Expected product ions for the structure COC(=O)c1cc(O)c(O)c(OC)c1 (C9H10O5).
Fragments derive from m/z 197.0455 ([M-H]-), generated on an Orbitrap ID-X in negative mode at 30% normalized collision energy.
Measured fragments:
productMz 182.0212 | int 999 | id C8H6O5- / productMz 166.9978 | int 123 | id C7H3O5- / productMz 197.0447 | int 72 | id C9H9O5- / productMz 123.0083 | int 34 | id C6H3O3-
